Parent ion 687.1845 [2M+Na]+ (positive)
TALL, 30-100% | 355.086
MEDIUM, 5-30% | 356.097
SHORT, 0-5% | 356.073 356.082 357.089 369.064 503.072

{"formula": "C17H14F2N2O3", "fragments": "355.086 C17H14F2N2NaO3+", "instrument": "Bruker timsTOF Pro 2", "collision_energy": "20 eV", "ccs": "247.8"}
